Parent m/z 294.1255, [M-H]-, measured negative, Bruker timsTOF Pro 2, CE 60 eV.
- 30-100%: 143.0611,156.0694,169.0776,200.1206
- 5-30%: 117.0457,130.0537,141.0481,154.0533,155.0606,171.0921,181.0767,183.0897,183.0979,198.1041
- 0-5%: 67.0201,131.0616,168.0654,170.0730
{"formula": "C17H17N3O2", "smiles": "O=C(c1ccoc1)N1CCC(c2nc3ccccc3[nH]2)CC1"}
